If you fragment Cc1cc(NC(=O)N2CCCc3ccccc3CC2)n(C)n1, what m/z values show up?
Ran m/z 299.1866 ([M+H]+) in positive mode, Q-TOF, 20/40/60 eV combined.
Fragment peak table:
strong (>30%): 138.0670 [C6H8N3O+] 162.1286 [C11H16N+] 299.1869 [C17H23N4O+]
medium (5-30%): 117.0706 [C9H9+]
weak (<5%): 91.0552 [C7H7+] 110.0721 [C5H8N3+] 119.0863 [C9H11+] 145.1020 [C11H13+]
CCS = 169.8
